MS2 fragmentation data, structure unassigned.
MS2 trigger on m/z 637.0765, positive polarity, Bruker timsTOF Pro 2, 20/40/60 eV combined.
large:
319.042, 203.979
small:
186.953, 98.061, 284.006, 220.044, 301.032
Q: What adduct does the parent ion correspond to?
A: [2M+H]+
Q: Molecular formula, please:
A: C11H14N2O5S2
Q: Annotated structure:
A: Cc1sc(C(=O)N2CCC(C(=O)O)C2)cc1S(N)(=O)=O
